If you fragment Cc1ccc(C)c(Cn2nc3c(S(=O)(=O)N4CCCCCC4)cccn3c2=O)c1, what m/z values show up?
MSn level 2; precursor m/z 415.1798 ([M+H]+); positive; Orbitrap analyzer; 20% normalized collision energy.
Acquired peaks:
HIGH, > 30 %: 415.1796 [C21H27N4O3S+],119.0849 [C9H11+]
MID, 5–30 %: 297.1015 [C12H17N4O3S+],309.1011 [C13H17N4O3S+],98.0959 [C6H12N+]
